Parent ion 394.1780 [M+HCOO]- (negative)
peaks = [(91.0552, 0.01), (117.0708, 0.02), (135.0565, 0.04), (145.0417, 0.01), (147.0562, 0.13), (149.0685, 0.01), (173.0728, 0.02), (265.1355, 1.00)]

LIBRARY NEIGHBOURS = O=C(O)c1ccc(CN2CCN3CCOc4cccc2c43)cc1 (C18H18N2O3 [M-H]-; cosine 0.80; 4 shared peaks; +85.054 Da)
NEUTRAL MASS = 349.1790
FORMULA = C21H23N3O2
FRAGMENTS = 265.1355 C17H17N2O-, 147.0562 C8H7N2O-, 135.0565 C7H7N2O-
SMILES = O=C(Nc1cccc(C(=O)N2CC(Cc3ccccc3)C2)c1)NC1CC1
INSTRUMENT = Bruker timsTOF Pro 2
COLLISION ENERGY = 40 eV
CCS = 202.4
